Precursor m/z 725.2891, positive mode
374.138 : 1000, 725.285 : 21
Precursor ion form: [2M+Na]+. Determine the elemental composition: C19H18FN5O. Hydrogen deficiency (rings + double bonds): 13. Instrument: Bruker timsTOF Pro 2. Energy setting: 20/40/60 eV combined. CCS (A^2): 276.6.
